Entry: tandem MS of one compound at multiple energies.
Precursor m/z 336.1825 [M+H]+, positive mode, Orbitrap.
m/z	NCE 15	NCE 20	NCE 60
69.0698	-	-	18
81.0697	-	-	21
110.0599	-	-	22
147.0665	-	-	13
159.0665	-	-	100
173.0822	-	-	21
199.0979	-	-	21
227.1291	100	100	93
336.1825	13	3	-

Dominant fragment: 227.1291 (C13H15N4+) at low energy, 159.0665 (C8H7N4+) at high energy.
1. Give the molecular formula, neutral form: C19H21N5O
2. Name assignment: 3-methyl-4-[(1-{pyrido[3,4-d]pyrimidin-4-yl}piperidin-4-yl)methoxy]pyridine
3. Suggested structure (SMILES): Cc1cnccc1OCC1CCN(c2ncnc3cnccc23)CC1
